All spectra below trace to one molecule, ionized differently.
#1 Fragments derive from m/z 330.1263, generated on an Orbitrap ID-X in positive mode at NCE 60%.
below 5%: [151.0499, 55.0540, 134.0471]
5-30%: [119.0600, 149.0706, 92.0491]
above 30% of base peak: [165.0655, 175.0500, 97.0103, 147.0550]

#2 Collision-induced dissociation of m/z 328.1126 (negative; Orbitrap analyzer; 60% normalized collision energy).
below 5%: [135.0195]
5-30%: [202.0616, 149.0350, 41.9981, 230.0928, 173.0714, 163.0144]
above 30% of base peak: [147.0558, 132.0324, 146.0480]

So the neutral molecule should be 329.1190 from 330.1263 as [M+H]+, 329.1199 from 328.1126 as [M-H]-.
FORMULA: C17H19N3O2S
FRAGMENTS: from the [M-H]- precursor, 202.0616 C10H8N3O2-, 147.0558 C8H7N2O-, 146.0480 C8H6N2O-, 132.0324 C7H4N2O-, 41.9981 CNO-
SMILES: CC(CNC(=O)c1ccc2[nH]c(=O)n(C)c2c1)Cc1cccs1
